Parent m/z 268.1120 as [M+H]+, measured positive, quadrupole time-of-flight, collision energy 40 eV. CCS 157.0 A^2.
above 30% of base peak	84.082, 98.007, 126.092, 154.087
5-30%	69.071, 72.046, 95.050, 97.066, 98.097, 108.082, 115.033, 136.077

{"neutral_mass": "267.1041", "formula": "C12H17N3O2S", "smiles": "CN1CCCCC(C(=O)NCc2nccs2)C1=O"}
